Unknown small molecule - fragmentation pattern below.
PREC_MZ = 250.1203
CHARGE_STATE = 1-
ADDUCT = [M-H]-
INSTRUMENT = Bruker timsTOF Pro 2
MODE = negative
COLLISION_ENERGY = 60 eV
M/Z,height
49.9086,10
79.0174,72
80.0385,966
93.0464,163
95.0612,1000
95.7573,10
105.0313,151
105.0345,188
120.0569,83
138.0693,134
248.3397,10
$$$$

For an [M-H]- ion, the uncharged species has mass 250.1203 + 1.0073 = 251.1276 Da.
Tolerance 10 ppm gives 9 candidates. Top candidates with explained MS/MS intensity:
C9H18FN3O4 -2.2 ppm, 87%
C12H17N3O3 +2.3 ppm, 99%
C10H19F2N3S +3.2 ppm, 79%
C10H22NO4P -4.3 ppm, 84%
C10H14FN7 -7.5 ppm, 94%
Since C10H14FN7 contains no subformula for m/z 138.0693, and C12H17N3O3 yields C6H8N3O-, the latter is preferred.
With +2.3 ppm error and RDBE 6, C12H17N3O3 fits the fragments better than the alternatives.
Product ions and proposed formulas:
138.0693 C6H8N3O-, loss of C6H8O2
120.0569 C6H6N3-, loss of C6H10O3
95.0612 C5H7N2-, loss of C7H9NO3
93.0464 C5H5N2-, loss of C7H11NO3
80.0385 C4H4N2-, loss of C8H12NO3
79.0174 C5H3O-, loss of C7H13N3O2
Interpreted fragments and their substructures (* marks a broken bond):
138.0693 *NC(=O)c1cc(CC)[nH]n1
95.0612 *c1cc(CC)[nH]n1
93.0464 *c1cc(CC)[nH]n1
80.0385 *Cc1cc(*)n[nH]1
Output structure n1[nH]c(CC)cc1C(=O)NC1(CC(=O)O)CCC1, formula C12H17N3O3.
